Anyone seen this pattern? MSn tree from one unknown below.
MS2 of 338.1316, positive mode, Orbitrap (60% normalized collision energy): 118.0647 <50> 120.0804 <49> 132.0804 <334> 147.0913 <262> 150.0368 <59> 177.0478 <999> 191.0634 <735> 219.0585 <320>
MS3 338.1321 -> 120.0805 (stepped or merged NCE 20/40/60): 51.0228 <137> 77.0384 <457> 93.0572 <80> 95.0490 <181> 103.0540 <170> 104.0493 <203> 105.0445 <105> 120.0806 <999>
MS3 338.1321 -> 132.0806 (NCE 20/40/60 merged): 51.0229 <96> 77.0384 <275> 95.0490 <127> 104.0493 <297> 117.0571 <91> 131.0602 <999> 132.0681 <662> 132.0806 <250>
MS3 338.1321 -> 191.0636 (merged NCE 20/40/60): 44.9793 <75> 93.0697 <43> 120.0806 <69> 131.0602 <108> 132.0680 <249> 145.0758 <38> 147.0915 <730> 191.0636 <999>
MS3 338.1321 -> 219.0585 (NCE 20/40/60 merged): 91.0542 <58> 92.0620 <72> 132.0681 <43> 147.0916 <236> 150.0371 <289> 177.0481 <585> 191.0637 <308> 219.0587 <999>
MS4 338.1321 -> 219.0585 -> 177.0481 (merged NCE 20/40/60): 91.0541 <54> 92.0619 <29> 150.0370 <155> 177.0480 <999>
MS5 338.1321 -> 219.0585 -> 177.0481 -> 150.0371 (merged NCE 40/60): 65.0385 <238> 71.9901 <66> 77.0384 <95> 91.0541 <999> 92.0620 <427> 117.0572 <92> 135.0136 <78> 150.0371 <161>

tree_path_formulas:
C19H20N3OS+ -(C11H10N2OS)-> C8H10N+
C19H20N3OS+ -(C10H10N2OS)-> C9H10N+
C19H20N3OS+ -(C9H9NO)-> C10H11N2S+
C19H20N3OS+ -(C8H9N)-> C11H11N2OS+ -(C2H2O)-> C9H9N2S+ -(CHN)-> C8H8NS+
Adduct: [M+H]+
Formula: C19H19N3OS
Name: 2-(2,3-dihydro-1H-indol-1-yl)-2-oxoethyl 5,6-dimethyl-1H-benzimidazol-2-yl sulfide
Smiles: O=C(CSc1nc2cc(C)c(C)cc2[nH]1)N1CCc2ccccc21
